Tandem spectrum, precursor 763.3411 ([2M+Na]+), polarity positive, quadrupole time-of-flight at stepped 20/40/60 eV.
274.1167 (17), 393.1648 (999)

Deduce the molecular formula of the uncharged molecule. C18H22N6O3
What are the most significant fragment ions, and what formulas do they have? 393.1648 C18H22N6NaO3+
Count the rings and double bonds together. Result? 11
Annotation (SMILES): O=C(CN1CCCNC1=O)N1CCC(c2nc(-c3ccccn3)no2)CC1
